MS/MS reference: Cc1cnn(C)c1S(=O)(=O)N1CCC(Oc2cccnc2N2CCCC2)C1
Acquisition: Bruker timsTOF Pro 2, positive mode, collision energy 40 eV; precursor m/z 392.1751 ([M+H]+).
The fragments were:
strong (>30%): 165.1031
medium (5-30%): 392.1754 123.0561 159.0230 163.0869 164.0944
weak (<5%): 111.0558 136.0637 122.0606 109.0524
